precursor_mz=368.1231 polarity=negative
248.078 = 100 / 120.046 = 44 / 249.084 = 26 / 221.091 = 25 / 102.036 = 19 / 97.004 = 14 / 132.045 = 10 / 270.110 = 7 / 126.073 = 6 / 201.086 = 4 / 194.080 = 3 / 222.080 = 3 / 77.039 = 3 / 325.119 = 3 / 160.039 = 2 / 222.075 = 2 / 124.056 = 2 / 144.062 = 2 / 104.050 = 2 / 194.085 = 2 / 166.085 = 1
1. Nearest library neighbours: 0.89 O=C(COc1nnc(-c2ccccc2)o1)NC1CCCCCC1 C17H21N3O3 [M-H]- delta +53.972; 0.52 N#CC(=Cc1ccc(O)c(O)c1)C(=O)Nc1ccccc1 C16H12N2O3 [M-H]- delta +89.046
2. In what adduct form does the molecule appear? [M-H]-
3. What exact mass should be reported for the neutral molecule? 369.1300
4. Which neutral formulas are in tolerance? C17H18F3N3O3 (+0.9 ppm), C13H17F2N9S (+2.2 ppm), C14H22ClF2N3O4 (+10.0 ppm); 93 CHNOPSFCl formulas within 10 ppm
5. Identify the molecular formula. C17H18F3N3O3
6. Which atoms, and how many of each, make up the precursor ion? C17H17F3N3O3-
7. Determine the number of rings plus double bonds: 9
8. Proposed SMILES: O=C(COc1nnc(-c2ccccc2)o1)NC1CCCC(C(F)(F)F)C1
9. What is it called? 2-[(5-phenyl-1,3,4-oxadiazol-2-yl)oxy]-N-[3-(trifluoromethyl)cyclohexyl]acetamide
10. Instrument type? Bruker timsTOF Pro 2
11. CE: 40 eV
12. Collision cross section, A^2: 189.6
